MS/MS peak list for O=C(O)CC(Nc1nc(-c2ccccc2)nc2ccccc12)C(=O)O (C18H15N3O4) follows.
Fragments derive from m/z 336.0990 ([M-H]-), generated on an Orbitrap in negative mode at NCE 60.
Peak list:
peak_mz = 71.0132, 102.0342, 117.0451, 142.0403, 193.0763, 219.0920, 220.0871
rel_int = 11, 2, 91, 12, 4, 3, 100
annotation = C3H3O2-, -, -, C8H4N3-, -, C15H11N2-, C14H10N3-
